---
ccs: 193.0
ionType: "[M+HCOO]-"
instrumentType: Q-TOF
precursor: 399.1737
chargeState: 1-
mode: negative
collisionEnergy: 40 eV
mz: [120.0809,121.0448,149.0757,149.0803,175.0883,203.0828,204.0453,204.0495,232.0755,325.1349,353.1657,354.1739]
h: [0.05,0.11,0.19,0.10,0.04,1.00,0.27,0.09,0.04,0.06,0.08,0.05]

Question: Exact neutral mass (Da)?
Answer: 354.1744
Question: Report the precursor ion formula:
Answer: C22H24FN2O4-
Question: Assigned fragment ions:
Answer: 353.1657 C21H22FN2O2-; 203.0828 C11H11N2O2-; 149.0757 C10H10F-; 121.0448 C8H6F-; 120.0809 C8H10N-
Question: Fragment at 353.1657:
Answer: C21H22FN2O2-
Question: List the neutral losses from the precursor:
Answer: CH2O2 (formic acid from the adduct) to 353.1657
Question: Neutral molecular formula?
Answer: C21H23FN2O2
Question: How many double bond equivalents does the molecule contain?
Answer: 11
Question: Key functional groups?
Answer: amide, benzene ring, aryl fluoride
Question: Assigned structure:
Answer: Cc1cccc(C)c1NC(=O)CNC(=O)C1(c2cccc(F)c2)CCC1
